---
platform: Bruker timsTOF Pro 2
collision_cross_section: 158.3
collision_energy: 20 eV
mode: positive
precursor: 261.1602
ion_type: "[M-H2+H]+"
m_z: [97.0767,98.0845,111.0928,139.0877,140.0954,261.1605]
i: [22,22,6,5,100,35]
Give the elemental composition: C15H22N2O2. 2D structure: Cc1ccc(OCCC(=O)N2CCC(N)C2)cc1C.
